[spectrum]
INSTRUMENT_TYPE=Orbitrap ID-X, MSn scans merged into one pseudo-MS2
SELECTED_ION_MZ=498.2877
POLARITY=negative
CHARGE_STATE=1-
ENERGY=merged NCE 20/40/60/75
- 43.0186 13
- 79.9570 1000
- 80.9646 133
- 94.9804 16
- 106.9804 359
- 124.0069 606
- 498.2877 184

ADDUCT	[M-H]-
PRECURSOR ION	C26H44NO6S-
FORMULA	C26H45NO6S
SMILES	CC(CCC(=O)NCCS(=O)(=O)O)C1CCC2C3C(O)CC4CC(O)CCC4(C)C3CCC12C
REPORTED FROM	Homo sapiens
